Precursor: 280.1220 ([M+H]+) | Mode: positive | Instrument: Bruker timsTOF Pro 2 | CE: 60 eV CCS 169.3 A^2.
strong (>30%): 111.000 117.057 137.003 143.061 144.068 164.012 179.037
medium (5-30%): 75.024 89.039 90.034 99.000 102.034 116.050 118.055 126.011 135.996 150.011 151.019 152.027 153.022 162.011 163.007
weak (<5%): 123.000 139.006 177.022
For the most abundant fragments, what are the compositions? 179.037 C9H8ClN2+; 163.007 C8H4ClN2+; 144.068 C9H8N2+; 143.061 C9H7N2+; 116.050 C8H6N+. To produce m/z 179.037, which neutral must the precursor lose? C5H11NO. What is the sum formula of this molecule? C14H18ClN3O. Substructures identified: amide; benzene ring; imidazole; aryl chloride. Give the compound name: N-[(5-chloro-1-methyl-1H-1,3-benzodiazol-2-yl)methyl]-2,2-dimethylpropanamide. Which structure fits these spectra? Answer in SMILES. c1c(Cl)ccc2c1nc(CNC(=O)C(C)(C)C)n2C.
